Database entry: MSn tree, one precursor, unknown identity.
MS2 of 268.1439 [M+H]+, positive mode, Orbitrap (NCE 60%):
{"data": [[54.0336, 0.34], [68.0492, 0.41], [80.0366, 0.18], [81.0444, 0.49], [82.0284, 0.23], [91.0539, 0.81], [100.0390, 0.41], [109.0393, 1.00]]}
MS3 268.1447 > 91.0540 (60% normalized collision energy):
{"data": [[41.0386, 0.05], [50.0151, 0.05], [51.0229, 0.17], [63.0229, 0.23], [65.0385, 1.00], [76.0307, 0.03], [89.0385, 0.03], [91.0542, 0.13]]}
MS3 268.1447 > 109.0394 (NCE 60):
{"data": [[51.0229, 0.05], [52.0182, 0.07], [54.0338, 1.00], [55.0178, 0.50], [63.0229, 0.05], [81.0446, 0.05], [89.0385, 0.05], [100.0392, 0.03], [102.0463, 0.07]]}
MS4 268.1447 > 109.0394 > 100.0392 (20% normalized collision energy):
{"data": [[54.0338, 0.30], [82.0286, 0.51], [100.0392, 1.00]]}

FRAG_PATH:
C16H18N3O+ -(C9H11N3O)-> C7H7+
C16H18N3O+ -(C11H13N)-> C5H5N2O+
Question: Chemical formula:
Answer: C16H17N3O
Question: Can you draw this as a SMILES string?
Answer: c1ccc(CC2CCN(C(=O)c3ccnnc3)C2)cc1
Question: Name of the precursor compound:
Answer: 4-(3-benzylpyrrolidine-1-carbonyl)pyridazine
